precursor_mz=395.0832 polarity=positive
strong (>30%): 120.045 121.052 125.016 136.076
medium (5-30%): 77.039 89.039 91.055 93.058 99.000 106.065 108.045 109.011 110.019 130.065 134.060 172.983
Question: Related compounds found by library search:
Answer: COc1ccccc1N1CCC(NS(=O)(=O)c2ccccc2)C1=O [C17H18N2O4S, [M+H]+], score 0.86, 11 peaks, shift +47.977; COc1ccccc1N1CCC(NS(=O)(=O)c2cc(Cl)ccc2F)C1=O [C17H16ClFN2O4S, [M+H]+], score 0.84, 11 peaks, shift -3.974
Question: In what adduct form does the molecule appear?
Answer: [M+H]+
Question: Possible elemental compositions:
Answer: C12H18ClF3N2O7 (+1.2 ppm), C18H19ClN2O4S (+1.3 ppm), C9H15F5N8S2 (-5.6 ppm); 212 CHNOPSFCl formulas within 10 ppm
Question: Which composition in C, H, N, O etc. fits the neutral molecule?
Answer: C18H19ClN2O4S
Question: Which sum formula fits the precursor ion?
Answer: C18H20ClN2O4S+
Question: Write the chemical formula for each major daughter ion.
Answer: 172.983 C7H6ClOS+; 136.076 C8H10NO+; 125.016 C7H6Cl+; 120.045 C7H6NO+; 89.039 C7H5+
Question: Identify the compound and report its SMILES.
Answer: COc1ccccc1N1CCC(NS(=O)(=O)c2ccc(C)cc2Cl)C1=O
Question: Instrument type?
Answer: Bruker timsTOF Pro 2
Question: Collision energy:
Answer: 60 eV
Question: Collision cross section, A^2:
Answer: 188.1
